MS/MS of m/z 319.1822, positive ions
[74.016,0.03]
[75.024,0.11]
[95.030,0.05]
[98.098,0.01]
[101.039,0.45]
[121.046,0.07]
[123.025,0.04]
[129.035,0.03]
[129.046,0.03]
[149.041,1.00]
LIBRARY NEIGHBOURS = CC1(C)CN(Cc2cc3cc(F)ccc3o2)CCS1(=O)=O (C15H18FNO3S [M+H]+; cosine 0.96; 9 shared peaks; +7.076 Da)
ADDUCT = [M+H]+
FORMULA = C18H23FN2O2
GROUPS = amide, secondary amine, benzene ring, piperidine, furan, aryl fluoride
SMILES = C1CC(NCc2cc3cc(F)ccc3o2)C(C)CN1C(=O)CC
NAME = 1-(4-{[(5-fluoro-1-benzofuran-2-yl)methyl]amino}-3-methylpiperidin-1-yl)propan-1-one
INSTRUMENT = Bruker timsTOF Pro 2
COLLISION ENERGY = 60 eV
CCS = 176.5
